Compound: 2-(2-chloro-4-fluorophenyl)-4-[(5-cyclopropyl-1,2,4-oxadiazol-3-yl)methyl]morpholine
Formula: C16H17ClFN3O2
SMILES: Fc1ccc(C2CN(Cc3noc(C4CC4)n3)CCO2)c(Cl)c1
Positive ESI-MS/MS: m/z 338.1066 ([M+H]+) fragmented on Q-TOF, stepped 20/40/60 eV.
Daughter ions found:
large (30-100%): 228.060 [C11H12ClFNO+]
medium (5-30%): 338.108 [C16H18ClFN3O2+]; 270.081 [C12H14ClFN3O+]; 198.049 [C10H10ClFN+]; 162.072 [C10H9FN+]; 148.056 [C9H7FN+]; 143.006 [C7H5ClF+]
Ion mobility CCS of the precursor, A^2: 178.1
